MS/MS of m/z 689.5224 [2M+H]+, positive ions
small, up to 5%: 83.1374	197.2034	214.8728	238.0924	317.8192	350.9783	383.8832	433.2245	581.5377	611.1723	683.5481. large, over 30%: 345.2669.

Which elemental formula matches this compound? C20H32N4O. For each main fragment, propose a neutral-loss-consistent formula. 345.2669 C20H33N4O+. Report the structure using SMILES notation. O=C(C1CCCc2nccn21)N1CCCN(CC2CCCCC2)CC1. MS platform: Bruker timsTOF Pro 2. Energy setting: 60 eV. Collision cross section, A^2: 279.0.
